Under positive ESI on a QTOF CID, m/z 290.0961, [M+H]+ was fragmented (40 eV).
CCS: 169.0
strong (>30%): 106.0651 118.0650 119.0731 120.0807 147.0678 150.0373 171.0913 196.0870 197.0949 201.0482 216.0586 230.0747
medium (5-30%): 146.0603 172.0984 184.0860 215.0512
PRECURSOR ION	C14H16N3O2S+
FRAGMENTS	230.0747 C12H12N3S+, 216.0586 C11H10N3S+, 150.0373 C8H8NS+, 147.0678 C9H9NO+, 120.0807 C8H10N+, 119.0731 C8H9N+, 118.0650 C8H8N+, 106.0651 C7H8N+
NEUTRAL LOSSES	C3H6O2 (C3H6O2 (methyl acetate or propionic acid)) to 216.0586
FORMULA	C14H15N3O2S
RDBE	9
SMILES	COCC(=O)Nc1ccc(Sc2ncccn2)cc1C
NAME	2-methoxy-N-[2-methyl-4-(pyrimidin-2-ylsulfanyl)phenyl]acetamide
